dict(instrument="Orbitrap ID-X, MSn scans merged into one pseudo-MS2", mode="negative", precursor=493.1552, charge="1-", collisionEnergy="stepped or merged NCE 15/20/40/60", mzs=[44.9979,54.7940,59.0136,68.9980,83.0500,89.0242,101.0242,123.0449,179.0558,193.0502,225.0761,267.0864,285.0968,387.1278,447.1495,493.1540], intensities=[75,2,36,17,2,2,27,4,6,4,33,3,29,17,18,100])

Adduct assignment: [M+HCOO]-
Formula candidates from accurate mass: C15H28Cl2F2N6O3 (+0.4 ppm), C11H23F3N10O4S (-1.5 ppm), C24H22ClFN6 (-1.9 ppm), C19H28O12 (-2.4 ppm), C21H31ClF2N2S2 (-3.4 ppm); 119 CHNOPSFCl formulas within 5 ppm
Formula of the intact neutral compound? C19H28O12
Which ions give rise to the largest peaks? 225.0761 C11H13O5-; 59.0136 C2H3O2-; 44.9979 CHO2-
Compound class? Lipids and lipid-like molecules > Prenol lipids > Terpene glycosides
Biosynthetic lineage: Terpenoids; Monoterpenoids
Identify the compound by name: 8-O-Acetyl shanzhiside methyl ester
Output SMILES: COC(=O)C1=COC(OC2OC(CO)C(O)C(O)C2O)C2C1C(O)CC2(C)OC(C)=O
In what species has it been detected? Barleria lupulina, Barleria prionitis, Phlomoides rotata and others
